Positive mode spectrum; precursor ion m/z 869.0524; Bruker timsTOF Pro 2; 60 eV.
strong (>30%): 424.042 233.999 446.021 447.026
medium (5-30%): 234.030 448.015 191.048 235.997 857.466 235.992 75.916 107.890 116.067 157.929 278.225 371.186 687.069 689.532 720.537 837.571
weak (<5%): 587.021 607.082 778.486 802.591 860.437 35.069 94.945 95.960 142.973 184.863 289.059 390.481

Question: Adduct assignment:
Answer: [2M+Na]+
Question: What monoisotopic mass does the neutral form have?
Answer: 423.0319
Question: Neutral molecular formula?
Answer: C17H14ClF4NO3S
Question: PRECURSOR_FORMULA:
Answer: C34H28Cl2F8N2NaO6S2+
Question: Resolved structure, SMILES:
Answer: CC(NC(=O)c1cc(S(C)(=O)=O)ccc1Cl)(c1ccc(F)cc1)C(F)(F)F
